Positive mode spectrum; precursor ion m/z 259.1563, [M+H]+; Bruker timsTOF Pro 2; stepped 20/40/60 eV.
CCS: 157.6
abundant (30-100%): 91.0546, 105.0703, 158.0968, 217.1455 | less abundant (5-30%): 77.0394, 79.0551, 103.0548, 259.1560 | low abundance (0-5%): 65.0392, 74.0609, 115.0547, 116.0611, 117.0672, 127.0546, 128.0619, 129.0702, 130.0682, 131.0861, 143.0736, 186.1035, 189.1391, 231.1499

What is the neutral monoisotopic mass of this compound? 258.1481
Assign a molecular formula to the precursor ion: C14H19N4O+
Main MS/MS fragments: 217.1455 C12H17N4+, 105.0703 C8H9+, 103.0548 C8H7+, 91.0546 C7H7+, 79.0551 C6H7+, 77.0394 C6H5+
Label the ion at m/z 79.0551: C6H7+
Losses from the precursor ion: C2H2O (ketene) to 217.1455
Telltale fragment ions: 91.0546 = benzyl/tropylium; 77.0394 = phenyl
Q: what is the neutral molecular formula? C14H18N4O
Determine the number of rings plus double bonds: 8
Which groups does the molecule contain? amide, benzene ring
Write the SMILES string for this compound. CC(=O)N(C)Cc1cn(CCc2ccccc2)nn1
